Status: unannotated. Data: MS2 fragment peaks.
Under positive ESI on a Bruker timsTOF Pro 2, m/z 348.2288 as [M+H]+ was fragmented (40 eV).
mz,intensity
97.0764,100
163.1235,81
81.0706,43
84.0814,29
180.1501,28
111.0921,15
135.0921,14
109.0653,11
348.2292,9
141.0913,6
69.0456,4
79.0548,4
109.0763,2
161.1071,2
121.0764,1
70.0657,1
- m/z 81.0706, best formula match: C6H9+
- Deduce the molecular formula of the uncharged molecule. C19H29N3O3
- Note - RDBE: 7
- Report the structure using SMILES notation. CCn1ccnc1C1CCCCN1C(=O)C1CCC(C(=O)OC)CC1
